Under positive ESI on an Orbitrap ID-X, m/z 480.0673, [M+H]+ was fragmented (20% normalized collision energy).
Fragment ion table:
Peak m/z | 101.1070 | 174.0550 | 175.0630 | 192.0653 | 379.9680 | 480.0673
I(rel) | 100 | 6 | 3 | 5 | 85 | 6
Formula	C21H23BrClN3O3
Smiles	N1(C)CCN(C(=O)c2ccccc2NC(=O)C(C)Oc2ccc(Cl)cc2Br)CC1
